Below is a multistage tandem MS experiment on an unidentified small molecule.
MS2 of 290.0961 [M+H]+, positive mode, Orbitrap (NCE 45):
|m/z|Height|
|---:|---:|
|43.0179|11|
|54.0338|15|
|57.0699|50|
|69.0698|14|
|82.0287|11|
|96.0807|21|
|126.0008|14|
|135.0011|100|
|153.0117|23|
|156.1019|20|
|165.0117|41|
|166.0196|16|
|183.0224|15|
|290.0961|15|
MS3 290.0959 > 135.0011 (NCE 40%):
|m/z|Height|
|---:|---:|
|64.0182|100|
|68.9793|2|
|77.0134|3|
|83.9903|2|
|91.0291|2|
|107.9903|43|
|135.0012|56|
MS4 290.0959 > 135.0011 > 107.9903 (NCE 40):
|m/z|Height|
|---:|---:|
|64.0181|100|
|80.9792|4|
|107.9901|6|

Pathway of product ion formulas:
C14H16N3O2S+ -(C8H13NO2)-> C6H3N2S+ -(CHN)-> C5H2NS+
1. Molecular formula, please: C14H15N3O2S
2. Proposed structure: CC(C)(C)c1cc(Cn2cnc3sccc3c2=O)no1
